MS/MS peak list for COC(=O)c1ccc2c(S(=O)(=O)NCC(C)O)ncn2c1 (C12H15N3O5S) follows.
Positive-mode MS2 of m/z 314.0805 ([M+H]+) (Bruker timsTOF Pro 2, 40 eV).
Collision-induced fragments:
136.0398 100
175.0507 44
164.0347 16
148.0400 13
147.0555 9
120.0442 7
154.0501 6
117.0450 4
